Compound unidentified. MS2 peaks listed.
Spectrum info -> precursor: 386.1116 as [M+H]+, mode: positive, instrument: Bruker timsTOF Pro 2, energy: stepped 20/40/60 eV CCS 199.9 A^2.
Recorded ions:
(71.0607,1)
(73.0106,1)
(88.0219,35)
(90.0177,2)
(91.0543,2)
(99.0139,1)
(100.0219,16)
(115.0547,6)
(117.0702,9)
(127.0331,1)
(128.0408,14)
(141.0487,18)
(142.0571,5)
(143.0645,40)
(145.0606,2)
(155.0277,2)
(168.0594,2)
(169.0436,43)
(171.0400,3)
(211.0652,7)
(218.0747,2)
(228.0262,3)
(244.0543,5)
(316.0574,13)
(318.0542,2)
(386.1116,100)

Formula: C18H19N5OS2
Smiles: Cc1nc(N(C)C)sc1C(=O)Nc1nnc(C2(c3ccccc3)CC2)s1
